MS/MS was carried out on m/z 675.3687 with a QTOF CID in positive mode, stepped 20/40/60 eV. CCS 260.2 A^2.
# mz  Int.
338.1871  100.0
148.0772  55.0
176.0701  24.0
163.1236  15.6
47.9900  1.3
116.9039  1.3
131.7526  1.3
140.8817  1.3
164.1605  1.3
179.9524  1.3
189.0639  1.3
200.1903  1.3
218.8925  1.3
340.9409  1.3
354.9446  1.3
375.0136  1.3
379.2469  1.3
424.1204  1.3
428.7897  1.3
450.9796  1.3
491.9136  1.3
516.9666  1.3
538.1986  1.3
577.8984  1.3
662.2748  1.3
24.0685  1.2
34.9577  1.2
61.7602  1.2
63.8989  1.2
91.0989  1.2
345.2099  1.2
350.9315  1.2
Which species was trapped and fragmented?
[2M+H]+
Based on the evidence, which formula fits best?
C20H23N3O2
Substructure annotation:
amide, secondary amine, benzene ring, pyridine, piperidine
What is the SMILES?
O=C(C1NCCOc2ccccc21)N1CCC(c2ccncc2)CC1
